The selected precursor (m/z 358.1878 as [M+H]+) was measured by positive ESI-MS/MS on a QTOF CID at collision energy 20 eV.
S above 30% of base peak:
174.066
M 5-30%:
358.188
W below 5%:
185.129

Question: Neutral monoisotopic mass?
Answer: 357.1801
Question: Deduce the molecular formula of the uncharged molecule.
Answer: C18H23N5O3
Question: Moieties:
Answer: amide, lactam, pyrazole, pyrimidine
Question: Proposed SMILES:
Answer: n1c(C)cc2ncc(C(=O)NC3CCC(=O)NC3C3CCCO3)c(C)n12
